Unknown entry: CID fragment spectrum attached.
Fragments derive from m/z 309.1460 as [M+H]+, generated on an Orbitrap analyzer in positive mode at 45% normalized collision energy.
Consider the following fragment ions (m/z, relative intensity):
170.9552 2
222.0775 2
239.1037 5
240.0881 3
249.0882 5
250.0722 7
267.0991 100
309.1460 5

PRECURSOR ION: C16H17N6O+
NEUTRAL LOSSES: C3H6 (propene) to 267.0991
FORMULA: C16H16N6O
SMILES: CC(C)n1nc(-c2cc3cc(O)ccc3[nH]2)c2c(N)ncnc21
